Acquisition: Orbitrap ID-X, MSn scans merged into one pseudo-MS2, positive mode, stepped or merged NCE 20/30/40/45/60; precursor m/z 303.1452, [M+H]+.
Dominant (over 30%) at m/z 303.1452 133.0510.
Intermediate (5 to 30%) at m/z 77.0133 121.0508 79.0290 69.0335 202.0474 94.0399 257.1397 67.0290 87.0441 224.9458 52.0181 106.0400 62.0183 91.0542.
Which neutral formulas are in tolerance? C15H18N4O3 (+0.1 ppm), C14H26Cl2F2 (-0.1 ppm), C9H24Cl2N6O (-3.1 ppm), C12H19FN4O4 (-3.7 ppm), C14H22O7 (+4.5 ppm); 16 CHNOPSFCl formulas within 5 ppm. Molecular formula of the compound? C15H18N4O3. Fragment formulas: 133.0510 C6H5N4+; 121.0508 C5H5N4+; 77.0133 C4HN2+. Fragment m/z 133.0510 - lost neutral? C9H14O3. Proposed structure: N1(c2ncncc2C#N)CCC(C2CCC(C(=O)O)O2)CC1.
